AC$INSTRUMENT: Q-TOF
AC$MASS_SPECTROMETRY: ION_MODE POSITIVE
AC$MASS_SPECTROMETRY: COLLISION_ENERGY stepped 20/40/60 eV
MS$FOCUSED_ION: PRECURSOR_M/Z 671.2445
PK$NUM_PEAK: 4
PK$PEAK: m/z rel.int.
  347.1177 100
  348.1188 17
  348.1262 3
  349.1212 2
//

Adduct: [2M+Na]+
Formula: C19H17FN2O2
Precursor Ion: C38H34F2N4NaO4+
